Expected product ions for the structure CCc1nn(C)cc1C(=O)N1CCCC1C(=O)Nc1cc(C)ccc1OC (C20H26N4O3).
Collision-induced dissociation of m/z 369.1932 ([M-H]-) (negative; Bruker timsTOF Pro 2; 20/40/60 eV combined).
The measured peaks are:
mz,intensity
121.053,550
136.077,139
148.041,499
204.078,270
206.130,32
232.109,999
369.194,830
